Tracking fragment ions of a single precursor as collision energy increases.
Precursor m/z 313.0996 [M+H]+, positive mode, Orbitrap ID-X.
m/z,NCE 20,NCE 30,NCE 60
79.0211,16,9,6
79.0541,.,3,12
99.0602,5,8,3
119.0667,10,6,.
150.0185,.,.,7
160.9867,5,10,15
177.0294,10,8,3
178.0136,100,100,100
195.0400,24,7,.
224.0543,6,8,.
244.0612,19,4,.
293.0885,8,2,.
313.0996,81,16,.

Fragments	244.0612 C13H10NO4+; 195.0400 C8H7N2O4+; 178.0136 C8H4NO4+; 177.0294 C8H5N2O3+; 160.9867 C8HO4+; 119.0667 C6H9F2+; 79.0541 C6H7+
Formula	C14H14F2N2O4
Smiles	C=CCC(C)(NC(=O)c1cc2occ(C(=O)O)c2[nH]1)C(F)F
Name	5-[(1,1-difluoro-2-methylpent-4-en-2-yl)carbamoyl]-4H-furo[3,2-b]pyrrole-3-carboxylic acid
